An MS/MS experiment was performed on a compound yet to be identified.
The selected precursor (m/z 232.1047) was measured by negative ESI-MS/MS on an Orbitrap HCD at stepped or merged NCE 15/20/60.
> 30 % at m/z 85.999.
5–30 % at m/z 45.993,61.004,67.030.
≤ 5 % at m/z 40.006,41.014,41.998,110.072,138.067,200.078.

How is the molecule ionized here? [M-H]-
Calculated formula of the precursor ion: C7H14N5O4-
Top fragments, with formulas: 200.078 C6H10N5O3-; 138.067 C6H8N3O-; 85.999 CN3O2-; 67.030 C3H3N2-; 61.004 HN2O2-; 45.993 NO2-; 41.014 CHN2-
Losses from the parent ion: CH4O (methanol) to 200.078
Formula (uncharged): C7H15N5O4
Molecule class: Organic acids and derivatives > Carboxylic acids and derivatives > Amino acids, peptides, and analogues
Structure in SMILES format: COC(=O)C(N)CCCN=C(N)N[N+](=O)[O-]
